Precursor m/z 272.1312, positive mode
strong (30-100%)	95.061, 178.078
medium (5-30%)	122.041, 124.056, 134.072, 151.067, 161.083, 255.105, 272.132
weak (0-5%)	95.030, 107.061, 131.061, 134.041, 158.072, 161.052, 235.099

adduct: [M+H]+
formula: C14H14FN5
rdbe: 10
smiles: Cc1cc(CNc2cnn(-c3ccccc3F)c2)[nH]n1
instrument: Bruker timsTOF Pro 2
collision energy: 20/40/60 eV combined
ccs: 167.4
